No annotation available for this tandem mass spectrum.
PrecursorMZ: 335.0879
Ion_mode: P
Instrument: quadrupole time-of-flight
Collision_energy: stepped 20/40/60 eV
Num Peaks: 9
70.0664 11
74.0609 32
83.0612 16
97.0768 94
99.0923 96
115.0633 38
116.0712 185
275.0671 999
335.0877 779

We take [M+H]+, so the intact neutral weighs 335.0879 - 1.0073 = 334.0806 Da.
Accurate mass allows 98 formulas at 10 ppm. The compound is C13H16F2N2O4S (+2.2 ppm, 6 rings plus double bonds).
What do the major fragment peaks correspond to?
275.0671 C11H13F2N2O2S+, loss of acetic acid (C2H4O2)
116.0712 C5H10NO2+, loss of C8H7F2NO2S
115.0633 C5H9NO2+, loss of C8H8F2NO2S
99.0923 C5H11N2+, loss of C8H6F2O4S
97.0768 C5H9N2+, loss of C8H8F2O4S
We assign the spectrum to 3-[4-(2,5-difluorobenzenesulfonyl)piperazin-1-yl]propanoic acid, formula C13H16F2N2O4S, SMILES O=C(O)CCN1CCN(S(=O)(=O)c2cc(F)ccc2F)CC1.
